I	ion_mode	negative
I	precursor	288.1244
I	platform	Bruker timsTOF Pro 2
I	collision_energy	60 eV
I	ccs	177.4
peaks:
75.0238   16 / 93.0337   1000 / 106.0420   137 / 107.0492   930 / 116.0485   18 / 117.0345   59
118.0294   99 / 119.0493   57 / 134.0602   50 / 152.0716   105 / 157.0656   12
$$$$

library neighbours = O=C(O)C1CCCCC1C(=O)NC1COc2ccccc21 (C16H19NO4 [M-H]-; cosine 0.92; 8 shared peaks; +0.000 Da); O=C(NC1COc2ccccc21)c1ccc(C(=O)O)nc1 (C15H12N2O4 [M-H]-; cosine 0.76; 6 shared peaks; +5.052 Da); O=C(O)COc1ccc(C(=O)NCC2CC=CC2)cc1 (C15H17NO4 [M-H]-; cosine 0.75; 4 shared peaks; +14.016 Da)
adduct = [M-H]-
neutral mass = 289.1314
candidate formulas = C16H19NO4 (+0.9 ppm), C9H16F5N5 (-3.1 ppm), C9H16FN7O3 (+6.3 ppm); 21 CHNOPSFCl formulas within 10 ppm
formula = C16H19NO4
fragments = 107.0492 C7H7O-; 106.0420 C7H6O-; 93.0337 C6H5O-
smiles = O=C(O)C1CCCC(C(=O)NC2COc3ccccc32)C1
